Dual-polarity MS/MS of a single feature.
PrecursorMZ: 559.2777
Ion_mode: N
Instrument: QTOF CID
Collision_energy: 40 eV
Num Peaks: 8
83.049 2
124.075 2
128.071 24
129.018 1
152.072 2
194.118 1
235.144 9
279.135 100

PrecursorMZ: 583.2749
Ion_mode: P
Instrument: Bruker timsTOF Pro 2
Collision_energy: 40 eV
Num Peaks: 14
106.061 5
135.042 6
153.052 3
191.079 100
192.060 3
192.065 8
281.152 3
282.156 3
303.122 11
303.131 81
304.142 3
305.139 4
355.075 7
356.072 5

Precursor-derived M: 280.1425 from 559.2777 as [2M-H]-, 280.1428 from 583.2749 as [2M+Na]+.
Formula	C14H20N2O4
Fragments	from the [2M+Na]+ precursor, 303.131 C14H20N2NaO4+; 191.079 C8H12N2NaO2+; 135.042 C6H8NaO2+
Smiles	Cc1noc(C)c1C(C)C(=O)NC(C)(C(=O)O)C1CC1
